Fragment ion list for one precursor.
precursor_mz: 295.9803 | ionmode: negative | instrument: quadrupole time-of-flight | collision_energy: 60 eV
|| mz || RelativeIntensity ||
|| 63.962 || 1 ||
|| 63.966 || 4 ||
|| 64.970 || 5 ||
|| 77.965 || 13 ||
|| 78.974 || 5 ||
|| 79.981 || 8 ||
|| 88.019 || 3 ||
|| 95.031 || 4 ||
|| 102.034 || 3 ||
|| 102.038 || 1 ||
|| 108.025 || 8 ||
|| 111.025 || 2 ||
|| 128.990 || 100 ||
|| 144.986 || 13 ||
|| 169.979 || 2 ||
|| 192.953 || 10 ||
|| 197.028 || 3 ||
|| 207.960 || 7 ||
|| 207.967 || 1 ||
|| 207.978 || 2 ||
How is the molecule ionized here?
[M-H]-
Based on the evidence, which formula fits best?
C9H9ClFNO5S
Substructure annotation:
carboxylic acid, alcohol, sulfonamide, benzene ring, aryl fluoride, aryl chloride
Can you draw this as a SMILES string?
O=C(O)C(CO)NS(=O)(=O)c1ccc(F)c(Cl)c1
Identify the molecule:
(2R)-2-(3-chloro-4-fluorobenzenesulfonamido)-3-hydroxypropanoic acid
